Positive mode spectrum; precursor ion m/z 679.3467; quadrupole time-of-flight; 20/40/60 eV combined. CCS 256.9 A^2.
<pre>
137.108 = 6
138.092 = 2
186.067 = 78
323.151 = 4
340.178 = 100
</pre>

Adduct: [2M+H]+
Neutral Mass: 339.1695
Formula: C18H21N5O2
Smiles: Cc1cc(-n2cncn2)ccc1C(=O)NC1CCC(=O)NC1C1CC1
